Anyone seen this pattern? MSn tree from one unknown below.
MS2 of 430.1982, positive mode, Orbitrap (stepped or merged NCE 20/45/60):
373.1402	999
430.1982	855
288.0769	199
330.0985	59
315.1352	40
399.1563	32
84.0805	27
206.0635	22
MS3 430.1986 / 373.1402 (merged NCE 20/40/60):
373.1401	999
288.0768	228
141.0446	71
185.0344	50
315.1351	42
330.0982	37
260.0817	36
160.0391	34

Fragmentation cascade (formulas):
C23H24N7O2+, minus C3H7N gives C20H17N6O2+
{"adduct": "[M+H]+", "formula": "C23H23N7O2", "name": "N-(2H-1,3-benzodioxol-5-yl)-6-(4-methylpiperazin-1-yl)-1-phenyl-1H-pyrazolo[3,4-d]pyrimidin-4-amine", "smiles": "CN1CCN(c2nc(Nc3ccc4c(c3)OCO4)c3cnn(-c4ccccc4)c3n2)CC1"}
